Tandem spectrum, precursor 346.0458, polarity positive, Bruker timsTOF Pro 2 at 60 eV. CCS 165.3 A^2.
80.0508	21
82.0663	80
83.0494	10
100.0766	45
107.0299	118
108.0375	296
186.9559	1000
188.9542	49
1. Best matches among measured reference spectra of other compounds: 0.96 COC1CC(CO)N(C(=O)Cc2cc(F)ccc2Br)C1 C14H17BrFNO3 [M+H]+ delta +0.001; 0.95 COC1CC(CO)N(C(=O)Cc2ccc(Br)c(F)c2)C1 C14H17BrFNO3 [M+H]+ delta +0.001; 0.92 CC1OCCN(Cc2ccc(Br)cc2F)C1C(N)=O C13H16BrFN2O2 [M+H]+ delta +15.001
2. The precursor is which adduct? [M+H]+
3. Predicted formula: C14H17BrFNO3
4. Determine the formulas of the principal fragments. 186.9559 C7H5BrF+; 108.0375 C7H5F+; 107.0299 C7H4F+; 100.0766 C5H10NO+; 82.0663 C5H8N+
5. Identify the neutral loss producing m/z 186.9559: C7H13NO3
6. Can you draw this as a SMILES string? COC1CC(CO)N(C(=O)Cc2ccc(F)cc2Br)C1
7. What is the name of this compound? 2-(2-bromo-4-fluorophenyl)-1-[(2S,4R)-2-(hydroxymethyl)-4-methoxypyrrolidin-1-yl]ethan-1-one
